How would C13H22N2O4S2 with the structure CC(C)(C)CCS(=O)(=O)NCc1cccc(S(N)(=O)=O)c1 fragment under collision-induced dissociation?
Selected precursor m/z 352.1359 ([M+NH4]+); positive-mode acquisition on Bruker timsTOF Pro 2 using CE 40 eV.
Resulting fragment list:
mz_values = [77.0400, 79.0553, 89.0387, 91.0549, 131.0841, 145.1023, 152.0175, 166.0322, 166.0432, 170.0273, 173.1325, 201.1063]
intensity_values = [8, 7, 2, 22, 3, 4, 6, 11, 3, 100, 7, 4]
label = ["C6H5+", "C6H7+", "C7H5+", "C7H7+", "", "", "C7H6NOS+", "C8H8NOS+", "", "C7H8NO2S+", "", ""]
CCS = 188.7
